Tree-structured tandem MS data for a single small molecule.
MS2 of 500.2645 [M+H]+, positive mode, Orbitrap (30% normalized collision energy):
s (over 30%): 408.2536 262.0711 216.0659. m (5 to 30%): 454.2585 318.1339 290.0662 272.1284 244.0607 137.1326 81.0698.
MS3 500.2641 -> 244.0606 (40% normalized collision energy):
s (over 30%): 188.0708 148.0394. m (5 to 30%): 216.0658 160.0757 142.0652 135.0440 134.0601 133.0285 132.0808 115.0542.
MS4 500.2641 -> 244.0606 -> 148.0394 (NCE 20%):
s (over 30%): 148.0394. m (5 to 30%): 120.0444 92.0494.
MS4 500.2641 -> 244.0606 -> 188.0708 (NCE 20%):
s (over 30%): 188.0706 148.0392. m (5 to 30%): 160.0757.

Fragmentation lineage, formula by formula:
C28H38NO7+ -(C15H28O3)-> C13H10NO4+ -(C5H4O2)-> C8H6NO2+
C28H38NO7+ -(C15H28O3)-> C13H10NO4+ -(C2O2)-> C11H10NO2+
{"formula": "C28H37NO7", "smiles": "CC(C)=CCCC(C)=CCCC(C)=CCc1c(O)cc2c(c1O)CN(C(CCC(=O)O)C(=O)O)C2=O"}
